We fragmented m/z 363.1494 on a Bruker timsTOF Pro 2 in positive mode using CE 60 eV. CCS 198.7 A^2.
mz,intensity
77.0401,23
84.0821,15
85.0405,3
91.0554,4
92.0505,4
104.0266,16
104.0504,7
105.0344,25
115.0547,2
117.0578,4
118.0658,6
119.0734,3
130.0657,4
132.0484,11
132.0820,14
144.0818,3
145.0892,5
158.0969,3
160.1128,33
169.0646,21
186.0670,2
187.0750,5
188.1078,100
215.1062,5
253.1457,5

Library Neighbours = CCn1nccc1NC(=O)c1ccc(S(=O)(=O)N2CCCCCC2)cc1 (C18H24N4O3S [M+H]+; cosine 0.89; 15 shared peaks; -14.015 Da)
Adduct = [M+H]+
Neutral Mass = 362.1413
Formula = C17H22N4O3S
Precursor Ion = C17H23N4O3S+
Fragments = 132.0484 C5H10NOS+, 105.0344 C7H5O+, 104.0504 C7H6N+, 92.0505 C6H6N+, 84.0821 C5H10N+, 77.0401 C6H5+
Diagnostic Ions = 105.0344 = benzoyl, 84.0821 = tetrahydropyridinium (piperidine type), 77.0401 = phenyl
Smiles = C1CCN(S(=O)(=O)c2ccc(C(=O)Nc3ccnn3CC)cc2)CC1
